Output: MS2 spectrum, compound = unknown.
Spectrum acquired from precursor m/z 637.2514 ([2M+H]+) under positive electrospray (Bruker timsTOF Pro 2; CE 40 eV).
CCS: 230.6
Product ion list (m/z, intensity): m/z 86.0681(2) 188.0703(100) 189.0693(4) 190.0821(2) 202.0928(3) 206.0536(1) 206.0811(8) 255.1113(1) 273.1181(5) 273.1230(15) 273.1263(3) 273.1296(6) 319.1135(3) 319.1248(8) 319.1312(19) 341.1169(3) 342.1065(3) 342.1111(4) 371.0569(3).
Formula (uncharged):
C16H18N2O5
Proposed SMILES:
O=C1CCCN1c1cccc(C(=O)NC2CCOC2C(=O)O)c1
What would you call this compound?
rac-(2R,3S)-3-[3-(2-oxopyrrolidin-1-yl)benzamido]oxolane-2-carboxylic acid
